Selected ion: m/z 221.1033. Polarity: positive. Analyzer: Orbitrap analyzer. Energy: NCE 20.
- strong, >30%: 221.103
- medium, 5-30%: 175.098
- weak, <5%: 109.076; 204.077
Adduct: [M+H]+
Formula: C10H12N4O2
Fragments: 175.098 C9H11N4+
Smiles: Cc1nn(C)cc1-c1ccn(CC(=O)O)n1
